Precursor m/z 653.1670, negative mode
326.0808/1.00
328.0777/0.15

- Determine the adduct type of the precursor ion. [2M-H]-
- Suggest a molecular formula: C15H18ClNO5
- Which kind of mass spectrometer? Bruker timsTOF Pro 2
- CE: 20 eV
- Collision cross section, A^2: 235.7
